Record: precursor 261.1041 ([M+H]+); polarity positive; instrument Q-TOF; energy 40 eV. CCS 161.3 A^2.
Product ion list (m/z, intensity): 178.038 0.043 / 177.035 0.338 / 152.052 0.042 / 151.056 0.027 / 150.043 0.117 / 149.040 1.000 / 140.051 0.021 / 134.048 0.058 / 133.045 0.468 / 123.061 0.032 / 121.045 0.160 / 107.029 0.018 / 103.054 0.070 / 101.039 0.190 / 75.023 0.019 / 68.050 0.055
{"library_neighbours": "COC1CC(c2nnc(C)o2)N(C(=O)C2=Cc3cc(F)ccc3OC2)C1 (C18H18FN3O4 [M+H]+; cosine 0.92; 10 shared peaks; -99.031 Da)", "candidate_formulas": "C7H13FN8S (+0.1 ppm), C11H14F2N2O3 (-1.6 ppm), C14H13FN2O2 (+2.8 ppm), C12H18FO3P (-3.6 ppm), C14H16N2OS (-5.8 ppm); 22 CHNOPSFCl formulas within 10 ppm", "formula": "C14H13FN2O2", "precursor_ion": "C14H14FN2O2+", "fragments": "177.035 C10H6FO2+, 149.040 C9H6FO+, 133.045 C9H6F+, 121.045 C8H6F+, 101.039 C8H5+", "smiles": "CC(C#N)CNC(=O)C1=Cc2cc(F)ccc2OC1"}
